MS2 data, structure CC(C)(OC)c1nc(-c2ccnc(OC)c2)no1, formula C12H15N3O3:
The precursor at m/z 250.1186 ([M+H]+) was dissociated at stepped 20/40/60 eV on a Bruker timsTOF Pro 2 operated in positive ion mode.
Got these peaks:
{"peaks": [[73.0650, 8, "C4H9O+"], [76.0182, 11, "C5H2N+"], [91.0291, 3, "C5H3N2+"], [92.0370, 12, "C5H4N2+"], [103.0294, 38, "C6H3N2+"], [119.0243, 5], [120.0320, 7], [135.0559, 83], [146.0357, 3, "C7H4N3O+"], [151.0509, 24], [178.0617, 22, "C8H8N3O2+"], [250.1194, 100, "C12H16N3O3+"]]}
Ion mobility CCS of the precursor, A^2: 158.7
